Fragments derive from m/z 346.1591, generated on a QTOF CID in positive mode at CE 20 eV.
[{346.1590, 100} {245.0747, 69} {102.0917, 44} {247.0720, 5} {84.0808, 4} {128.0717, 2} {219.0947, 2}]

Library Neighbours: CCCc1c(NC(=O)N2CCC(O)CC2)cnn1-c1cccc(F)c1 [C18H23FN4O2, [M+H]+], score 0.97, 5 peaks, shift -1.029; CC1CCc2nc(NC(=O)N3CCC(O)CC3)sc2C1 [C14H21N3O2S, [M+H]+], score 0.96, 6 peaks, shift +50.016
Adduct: [M+H]+
Formula: C18H23N3O2S
Fragments: 245.0747 C13H13N2OS+, 102.0917 C5H12NO+, 84.0808 C5H10N+
Diagnostic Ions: 84.0808 = tetrahydropyridinium (piperidine type)
Rdbe: 9
Smiles: Cc1cccc(Cc2sc(NC(=O)N3CCC(O)CC3)nc2C)c1
Name: 4-hydroxy-N-{4-methyl-5-[(3-methylphenyl)methyl]-1,3-thiazol-2-yl}piperidine-1-carboxamide
